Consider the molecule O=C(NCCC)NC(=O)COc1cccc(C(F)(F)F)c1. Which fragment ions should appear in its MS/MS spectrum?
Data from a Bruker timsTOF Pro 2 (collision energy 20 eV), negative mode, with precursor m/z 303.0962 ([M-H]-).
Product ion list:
141.067 [7] "C6H9N2O2-"
160.038 [34]
161.022 [100] "C7H4F3O-"
201.017 [3] "C9H4F3O2-"
218.043 [87] "C9H7F3NO2-"
303.096 [5] "C13H14F3N2O3-"
